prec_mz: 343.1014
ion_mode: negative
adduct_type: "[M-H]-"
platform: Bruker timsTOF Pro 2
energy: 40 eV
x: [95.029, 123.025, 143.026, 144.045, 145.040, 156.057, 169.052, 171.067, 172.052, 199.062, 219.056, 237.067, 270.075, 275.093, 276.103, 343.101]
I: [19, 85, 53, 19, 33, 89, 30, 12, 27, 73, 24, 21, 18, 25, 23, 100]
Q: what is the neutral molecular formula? C17H14F2N4O2. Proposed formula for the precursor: C17H13F2N4O2-. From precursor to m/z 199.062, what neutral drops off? C7H6F2O. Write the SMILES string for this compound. Cn1cnnc1-c1ccccc1NC(=O)c1cccc(OC(F)F)c1.
